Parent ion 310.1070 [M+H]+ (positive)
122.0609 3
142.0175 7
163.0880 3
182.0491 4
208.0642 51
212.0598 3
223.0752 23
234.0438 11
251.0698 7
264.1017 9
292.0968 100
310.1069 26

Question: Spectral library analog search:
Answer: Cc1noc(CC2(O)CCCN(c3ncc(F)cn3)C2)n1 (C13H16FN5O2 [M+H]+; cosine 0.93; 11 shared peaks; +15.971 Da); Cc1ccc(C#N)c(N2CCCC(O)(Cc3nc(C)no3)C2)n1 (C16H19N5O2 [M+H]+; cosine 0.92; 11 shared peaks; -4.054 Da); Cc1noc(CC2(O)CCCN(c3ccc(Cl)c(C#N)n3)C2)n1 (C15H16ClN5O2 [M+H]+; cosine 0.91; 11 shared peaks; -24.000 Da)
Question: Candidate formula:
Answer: C13H16ClN5O2
Question: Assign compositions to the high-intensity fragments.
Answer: 292.0968 C13H15ClN5O+, 264.1017 C12H15ClN5+, 208.0642 C10H11ClN3+
Question: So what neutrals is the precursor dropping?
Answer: H2O (water) to 292.0968
Question: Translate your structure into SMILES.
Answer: Cc1noc(CC2(O)CCCN(c3ncc(Cl)cn3)C2)n1
Question: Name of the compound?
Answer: 1-(5-chloropyrimidin-2-yl)-3-[(3-methyl-1,2,4-oxadiazol-5-yl)methyl]piperidin-3-ol
Question: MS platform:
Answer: Bruker timsTOF Pro 2
Question: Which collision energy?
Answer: 20 eV
Question: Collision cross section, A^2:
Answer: 165.7
